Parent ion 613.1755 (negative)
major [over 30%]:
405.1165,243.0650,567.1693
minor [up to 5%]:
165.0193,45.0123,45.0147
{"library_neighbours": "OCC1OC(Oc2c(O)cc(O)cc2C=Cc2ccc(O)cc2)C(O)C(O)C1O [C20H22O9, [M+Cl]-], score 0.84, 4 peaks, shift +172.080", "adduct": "[M+HCOO]-", "neutral_mass": "568.1792", "formula": "C26H32O14", "class": "Stilbene glycosides", "np_class": "Shikimates and Phenylpropanoids / Stilbenoids", "smiles": "c1(C=Cc2cc(O)cc(OC3OC(CO)C(O)C(O)C3O)c2)ccc(OC2OC(CO)C(O)C(O)C2O)cc1O", "name": "Mulberroside A", "reported_from": "Morus alba, Morus nigra, Morus lhou", "instrument": "Orbitrap ID-X", "collision_energy": "NCE 20%"}
